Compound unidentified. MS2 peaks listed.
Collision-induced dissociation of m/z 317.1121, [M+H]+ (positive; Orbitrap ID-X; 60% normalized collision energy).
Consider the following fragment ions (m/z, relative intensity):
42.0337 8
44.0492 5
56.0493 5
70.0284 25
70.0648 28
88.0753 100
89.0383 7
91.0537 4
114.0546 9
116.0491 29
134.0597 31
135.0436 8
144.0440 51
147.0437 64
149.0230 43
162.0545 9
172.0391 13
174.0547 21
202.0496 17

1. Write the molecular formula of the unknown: C16H16N2O5
2. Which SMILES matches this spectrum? O=C(Cc1cc(-c2ccc3c(c2)OCO3)on1)N1CCOCC1
